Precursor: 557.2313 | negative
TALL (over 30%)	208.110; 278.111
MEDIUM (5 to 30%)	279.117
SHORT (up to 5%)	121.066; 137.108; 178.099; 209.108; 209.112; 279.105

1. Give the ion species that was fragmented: [2M-H]-
2. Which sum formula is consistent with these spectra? C11H16F3N3O2
3. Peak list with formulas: 208.110 C10H14N3O2-
4. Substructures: amide; alcohol; pyrazole; trifluoromethyl
5. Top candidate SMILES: c1c(CC(C)C)n[nH]c1C(=O)NCC(O)C(F)(F)F
6. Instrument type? Bruker timsTOF Pro 2
7. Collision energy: 20/40/60 eV combined
8. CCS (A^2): 225.9
